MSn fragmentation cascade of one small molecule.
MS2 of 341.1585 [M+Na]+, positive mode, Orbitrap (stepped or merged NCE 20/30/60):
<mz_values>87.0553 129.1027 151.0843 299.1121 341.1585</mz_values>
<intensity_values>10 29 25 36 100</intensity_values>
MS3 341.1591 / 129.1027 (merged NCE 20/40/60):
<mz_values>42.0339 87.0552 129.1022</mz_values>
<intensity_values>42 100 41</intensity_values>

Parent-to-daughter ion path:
C16H22N4NaO3+, minus C10H9N2NaO2 gives C6H13N2O+
Q: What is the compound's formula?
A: C16H22N4O3
Q: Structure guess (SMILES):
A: CCOc1ccc(-c2noc(CN(CC(N)=O)C(C)C)n2)cc1
